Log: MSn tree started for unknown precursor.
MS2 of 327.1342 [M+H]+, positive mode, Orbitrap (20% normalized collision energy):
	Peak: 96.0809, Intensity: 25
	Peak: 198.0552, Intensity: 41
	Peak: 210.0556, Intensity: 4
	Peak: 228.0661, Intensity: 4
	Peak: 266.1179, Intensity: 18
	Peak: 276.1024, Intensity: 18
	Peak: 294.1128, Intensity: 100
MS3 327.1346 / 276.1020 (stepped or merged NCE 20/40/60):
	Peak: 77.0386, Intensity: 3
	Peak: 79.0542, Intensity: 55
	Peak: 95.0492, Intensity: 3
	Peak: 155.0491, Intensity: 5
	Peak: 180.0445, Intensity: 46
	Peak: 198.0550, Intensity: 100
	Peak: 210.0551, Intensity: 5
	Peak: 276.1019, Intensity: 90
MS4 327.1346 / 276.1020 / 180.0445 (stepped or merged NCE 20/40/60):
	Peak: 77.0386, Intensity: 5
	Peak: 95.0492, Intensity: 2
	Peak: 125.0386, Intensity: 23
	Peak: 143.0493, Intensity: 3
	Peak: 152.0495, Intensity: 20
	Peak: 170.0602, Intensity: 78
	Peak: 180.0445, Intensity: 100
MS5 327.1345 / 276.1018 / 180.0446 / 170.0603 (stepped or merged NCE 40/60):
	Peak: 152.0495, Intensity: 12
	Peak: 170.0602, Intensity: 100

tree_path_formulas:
C18H19N2O4+, minus H5NO2 gives C18H14NO2+, minus C6H8O gives C12H6NO+
Question: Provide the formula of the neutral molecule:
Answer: C18H18N2O4
Question: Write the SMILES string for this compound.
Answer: C(CCC(=O)NO)CCN1C(=O)c2cccc3cccc(c23)C1=O
Question: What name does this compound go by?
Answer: scriptaid
